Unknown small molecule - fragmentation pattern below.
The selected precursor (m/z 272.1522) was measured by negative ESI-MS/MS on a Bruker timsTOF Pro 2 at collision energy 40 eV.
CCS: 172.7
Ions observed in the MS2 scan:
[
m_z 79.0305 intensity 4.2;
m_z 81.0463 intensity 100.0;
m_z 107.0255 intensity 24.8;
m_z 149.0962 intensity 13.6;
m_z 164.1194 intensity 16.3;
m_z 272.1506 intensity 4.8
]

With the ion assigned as [M-H]-, the free molecule has mass 272.1522 + 1.0073 = 273.1595.
Within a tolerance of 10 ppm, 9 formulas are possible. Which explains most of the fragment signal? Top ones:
C6H21ClFN9 +0.8 ppm, 34%
C14H19N5O +1.9 ppm, 100%
C11H20FN5O2 -2.3 ppm, 100%
C12H24N3O2P -4.2 ppm, 100%
C13H24ClN3O -4.8 ppm, 84%
Coverage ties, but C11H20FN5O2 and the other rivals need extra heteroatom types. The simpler C14H19N5O is right (+1.9 ppm; RDBE 8).
Main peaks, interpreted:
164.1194 C9H14N3-, loss of C5H4N2O
107.0255 C5H3N2O-, loss of C9H15N3
81.0463 C4H5N2-, loss of C10H13N3O
79.0305 C4H3N2-, loss of C10H15N3O
The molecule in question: N-(3-cyclopentyl-1-methyl-1H-pyrazol-5-yl)-2-(1H-pyrazol-5-yl)acetamide (C14H19N5O), SMILES Cn1nc(C2CCCC2)cc1NC(=O)Cc1ccn[nH]1.
